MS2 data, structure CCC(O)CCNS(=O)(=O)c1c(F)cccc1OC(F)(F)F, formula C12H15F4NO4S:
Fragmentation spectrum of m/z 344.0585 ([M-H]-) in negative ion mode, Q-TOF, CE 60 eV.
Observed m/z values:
Intense (30-100%) at m/z 84.991 [CF3O-].
Moderate (5-30%) at m/z 107.976 79.958 [O3S-].
Faint (0-5%) at m/z 139.001 93.015 [C6H2F-].
CCS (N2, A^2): 165.9
